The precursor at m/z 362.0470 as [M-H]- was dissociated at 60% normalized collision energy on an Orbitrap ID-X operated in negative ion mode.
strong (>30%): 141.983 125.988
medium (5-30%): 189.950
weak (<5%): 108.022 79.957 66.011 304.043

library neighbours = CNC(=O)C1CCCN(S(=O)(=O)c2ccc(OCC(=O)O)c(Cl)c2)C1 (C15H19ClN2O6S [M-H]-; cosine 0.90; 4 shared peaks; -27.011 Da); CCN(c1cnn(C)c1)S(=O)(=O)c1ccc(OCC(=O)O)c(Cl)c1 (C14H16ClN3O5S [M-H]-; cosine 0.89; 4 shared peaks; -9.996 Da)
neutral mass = 363.0543
candidate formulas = C14H18ClNO6S (-0.2 ppm), C11H12F2N5O5P (-0.4 ppm), C12H17N3O6S2 (-4.4 ppm), C11H9F4N7OS (+4.8 ppm); 61 CHNOPSFCl formulas within 5 ppm
formula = C14H18ClNO6S
precursor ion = C14H17ClNO6S-
smiles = O=S(=O)(c1ccc(OCC(=O)O)c(Cl)c1)N(C)C1CC(OC)C1
